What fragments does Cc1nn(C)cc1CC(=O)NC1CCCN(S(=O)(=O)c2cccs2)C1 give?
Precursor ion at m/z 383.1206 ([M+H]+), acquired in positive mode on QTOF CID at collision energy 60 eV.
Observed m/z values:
109.077	100	C6H9N2+
146.958	21	C4H3O2S2+
98.991	6
180.114	4	C9H14N3O+
137.072	3	C7H9N2O+
82.066	3	C5H8N+
68.051	2	C4H6N+
CCS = 179.9
